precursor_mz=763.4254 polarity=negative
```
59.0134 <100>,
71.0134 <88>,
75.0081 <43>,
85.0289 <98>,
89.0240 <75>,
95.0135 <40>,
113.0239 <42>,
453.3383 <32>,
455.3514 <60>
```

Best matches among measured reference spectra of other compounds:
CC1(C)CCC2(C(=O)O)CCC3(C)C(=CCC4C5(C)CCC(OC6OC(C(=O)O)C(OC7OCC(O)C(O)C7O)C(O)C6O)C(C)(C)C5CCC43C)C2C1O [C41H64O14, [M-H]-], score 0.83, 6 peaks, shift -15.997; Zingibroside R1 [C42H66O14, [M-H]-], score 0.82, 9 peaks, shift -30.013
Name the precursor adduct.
[M-H]-
Based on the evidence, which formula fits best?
C41H64O13
Which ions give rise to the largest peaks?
85.0289 C4H5O2-; 71.0134 C3H3O2-; 59.0134 C2H3O2-
Classification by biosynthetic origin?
Terpenoids; Triterpenoids
Substructure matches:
carboxylic acid; alcohol; glycoside
Compound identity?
Momordin Ic
Q: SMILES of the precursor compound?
CC1(C)CCC2(C(=O)O)CCC3(C)C(=CCC4C5(C)CCC(OC6OC(C(=O)O)C(O)C(OC7OCC(O)C(O)C7O)C6O)C(C)(C)C5CCC43C)C2C1
MS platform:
Orbitrap ID-X
Collision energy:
NCE 60%
